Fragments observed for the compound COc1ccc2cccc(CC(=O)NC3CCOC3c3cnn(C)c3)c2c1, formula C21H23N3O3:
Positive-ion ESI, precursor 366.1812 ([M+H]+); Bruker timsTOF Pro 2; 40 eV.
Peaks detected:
86.0603: I = 8 C4H8NO+
95.0606: I = 6 C5H7N2+
109.0764: I = 8 C6H9N2+
121.0765: I = 7 C7H9N2+
123.0553: I = 5 C6H7N2O+
123.0920: I = 5 C7H11N2+
133.0765: I = 6 C8H9N2+
135.0798: I = 2
138.1032: I = 18 C7H12N3+
150.1030: I = 25 C8H12N3+
151.0872: I = 9 C8H11N2O+
168.1138: I = 43 C8H14N3O+
171.0810: I = 100 C12H11O+
CCS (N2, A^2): 179.7
